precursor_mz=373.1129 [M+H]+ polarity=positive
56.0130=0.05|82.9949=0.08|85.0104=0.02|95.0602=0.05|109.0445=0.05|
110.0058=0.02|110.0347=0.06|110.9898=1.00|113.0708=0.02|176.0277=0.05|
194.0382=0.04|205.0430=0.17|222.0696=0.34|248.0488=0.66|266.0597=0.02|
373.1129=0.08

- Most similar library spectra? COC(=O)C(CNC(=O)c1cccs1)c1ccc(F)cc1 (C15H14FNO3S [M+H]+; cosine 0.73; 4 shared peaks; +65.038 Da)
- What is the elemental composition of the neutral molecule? C18H17FN4O2S
- Assign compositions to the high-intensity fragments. 248.0488 C11H10N3O2S+; 222.0696 C10H12N3OS+; 205.0430 C10H9N2OS+; 176.0277 C8H6N3S+; 82.9949 C4H3S+
- Motif-indicating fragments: 109.0445 = fluorobenzyl
- Propose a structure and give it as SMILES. c1cc(F)cc(CNC(=O)N2CCC(c3noc(-c4cccs4)n3)C2)c1
- Instrument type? Orbitrap ID-X, MSn scans merged into one pseudo-MS2
- Collision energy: stepped or merged NCE 20/30/40/60
